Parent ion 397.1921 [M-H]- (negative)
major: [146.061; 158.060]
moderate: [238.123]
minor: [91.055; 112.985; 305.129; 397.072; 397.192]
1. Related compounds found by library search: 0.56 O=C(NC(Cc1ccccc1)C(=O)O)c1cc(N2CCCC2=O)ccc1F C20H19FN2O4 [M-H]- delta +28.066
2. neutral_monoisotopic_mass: 398.1994
3. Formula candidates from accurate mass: C26H26N2O2 (-0.1 ppm), C15H31FN4O5S (-1.4 ppm), C19H26N8S (-1.9 ppm), C13H28ClF5N6 (+2.4 ppm); 44 CHNOPSFCl formulas within 5 ppm
4. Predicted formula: C26H26N2O2
5. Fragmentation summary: 238.123 C16H16NO-, 158.060 C10H8NO-, 146.061 C9H8NO-
6. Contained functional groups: amide, lactam, benzene ring
7. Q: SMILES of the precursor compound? c12ccc(C(C)NC(=O)C(Cc3ccccc3)Cc3ccccc3)cc1CC(=O)N2
8. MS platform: Orbitrap ID-X
9. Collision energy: 30% (normalized)
